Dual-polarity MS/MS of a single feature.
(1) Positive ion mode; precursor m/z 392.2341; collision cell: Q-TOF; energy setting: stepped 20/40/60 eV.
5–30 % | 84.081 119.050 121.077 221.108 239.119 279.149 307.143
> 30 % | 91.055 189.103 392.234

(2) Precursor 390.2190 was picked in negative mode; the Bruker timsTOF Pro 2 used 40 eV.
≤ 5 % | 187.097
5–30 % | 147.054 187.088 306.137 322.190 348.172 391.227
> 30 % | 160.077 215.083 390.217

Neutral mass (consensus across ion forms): 391.2268 from 392.2341 as [M+H]+; 391.2263 from 390.2190 as [M-H]-
Formula: C24H29N3O2
Fragments: from the [M-H]- precursor, 322.190 C20H24N3O-, 306.137 C19H18N2O2-, 215.083 C12H11N2O2-, 187.088 C11H11N2O-, 160.077 C10H10NO-
Smiles: O=C(NCc1cccc(NC(=O)C2CC2)c1)c1ccc(CN2CCCCC2)cc1
